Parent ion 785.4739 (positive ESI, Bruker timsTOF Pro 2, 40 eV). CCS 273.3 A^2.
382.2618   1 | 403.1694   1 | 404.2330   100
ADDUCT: [2M+Na]+
NEUTRAL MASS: 381.2416
FORMULA: C23H31N3O2
PRECURSOR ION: C46H62N6NaO4+
